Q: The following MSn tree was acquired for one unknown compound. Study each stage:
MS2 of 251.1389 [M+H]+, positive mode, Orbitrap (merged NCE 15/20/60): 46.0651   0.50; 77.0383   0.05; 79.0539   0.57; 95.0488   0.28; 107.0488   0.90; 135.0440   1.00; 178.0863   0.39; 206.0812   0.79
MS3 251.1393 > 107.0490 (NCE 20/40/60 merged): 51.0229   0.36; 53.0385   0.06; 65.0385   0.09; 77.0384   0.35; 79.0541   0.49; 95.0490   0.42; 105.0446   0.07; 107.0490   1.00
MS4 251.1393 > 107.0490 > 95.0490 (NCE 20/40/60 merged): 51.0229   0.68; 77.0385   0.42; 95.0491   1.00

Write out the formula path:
C13H19N2O3+ -(C6H12N2O2)-> C7H7O+ -(C)-> C6H7O+
Formula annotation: C13H18N2O3. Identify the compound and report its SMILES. CC(NC(=O)c1ccoc1C1CC1)C(=O)N(C)C.
